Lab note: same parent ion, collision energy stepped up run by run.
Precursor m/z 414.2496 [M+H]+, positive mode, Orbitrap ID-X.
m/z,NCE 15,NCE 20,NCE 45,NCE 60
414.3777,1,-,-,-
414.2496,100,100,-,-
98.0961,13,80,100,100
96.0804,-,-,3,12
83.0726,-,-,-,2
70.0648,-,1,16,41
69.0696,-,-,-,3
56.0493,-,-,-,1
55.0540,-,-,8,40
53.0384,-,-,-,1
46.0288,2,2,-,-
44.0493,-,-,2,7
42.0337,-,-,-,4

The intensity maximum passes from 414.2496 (C22H32N5O3+) at low energy to 98.0961 (C6H12N+) at high energy.
What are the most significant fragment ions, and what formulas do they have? 98.0961 C6H12N+, 96.0804 C6H10N+, 70.0648 C4H8N+, 55.0540 C4H7+
Formula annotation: C22H31N5O3
Structure, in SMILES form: CCn1c(=O)[nH]c2cc(C(=O)N(C)C3CCN(C4CCN(C)CC4)C3)ccc2c1=O
